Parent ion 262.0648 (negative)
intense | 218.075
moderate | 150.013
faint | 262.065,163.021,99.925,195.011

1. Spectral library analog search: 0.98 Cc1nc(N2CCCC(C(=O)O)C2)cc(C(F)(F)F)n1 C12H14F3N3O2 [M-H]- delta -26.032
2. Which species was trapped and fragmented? [M-H]-
3. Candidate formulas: C7H14ClN7S (+0.3 ppm), C6H16Cl2FN5O (+1.8 ppm), C12H13N3O2S (-2.9 ppm), C6H12F3N3O5 (-3.2 ppm), C12H10F5N (-4.8 ppm); 14 CHNOPSFCl formulas within 5 ppm
4. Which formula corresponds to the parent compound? C12H13N3O2S
5. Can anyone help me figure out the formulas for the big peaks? 218.075 C11H12N3S-; 150.013 C6H4N3S-
6. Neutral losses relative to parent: CO2 (carbon dioxide) to 218.075
7. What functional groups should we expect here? carboxylic acid; piperidine; thiophene; pyrimidine
8. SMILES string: C1C(C(=O)O)CCCN1c1ncnc2sccc12
9. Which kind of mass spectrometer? Orbitrap ID-X
10. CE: 30% (normalized)
